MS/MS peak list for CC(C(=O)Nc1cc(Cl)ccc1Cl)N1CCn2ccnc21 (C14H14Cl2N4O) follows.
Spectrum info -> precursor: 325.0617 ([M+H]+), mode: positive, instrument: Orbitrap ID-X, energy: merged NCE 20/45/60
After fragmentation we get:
Large [> 30 %] | 325.062; 110.071
Medium [5–30 %] | 136.087; 109.064; 188.003; 153.034
Small [≤ 5 %] | 122.071; 69.045
